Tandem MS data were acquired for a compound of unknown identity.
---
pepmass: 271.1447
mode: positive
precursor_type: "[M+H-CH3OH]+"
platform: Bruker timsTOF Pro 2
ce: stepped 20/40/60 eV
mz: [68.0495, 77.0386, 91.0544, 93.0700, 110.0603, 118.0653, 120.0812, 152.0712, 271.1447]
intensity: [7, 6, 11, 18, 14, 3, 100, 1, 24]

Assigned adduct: [M+H-CH3OH]+. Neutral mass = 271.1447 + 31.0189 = 302.1636 Da.
Of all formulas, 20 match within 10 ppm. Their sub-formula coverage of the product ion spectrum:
C14H23FN2O4 -1.8 ppm, 100%
C17H22N2O3 +2.0 ppm, 100%
C14H26N2O3S -9.2 ppm, 100%
Coverage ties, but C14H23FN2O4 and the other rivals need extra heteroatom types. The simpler C17H22N2O3 is right (+2.0 ppm; RDBE 8).
Candidate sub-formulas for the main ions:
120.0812 C8H10N+, loss of C8H9NO2
110.0603 C6H8NO+, loss of C10H11NO
93.0700 C7H9+, loss of C9H10N2O2
91.0544 C7H7+, loss of C9H12N2O2; benzyl/tropylium
77.0386 C6H5+, loss of C10H14N2O2; phenyl
68.0495 C4H6N+, loss of C12H13NO2
Substructures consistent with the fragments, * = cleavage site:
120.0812 *Cc1ccccc1CN*
110.0603 *Cc1c(C)noc1C
77.0386 *c1ccccc1*
Taken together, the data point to COCc1ccccc1CNC(=O)CCc1c(C)noc1C (C17H22N2O3).
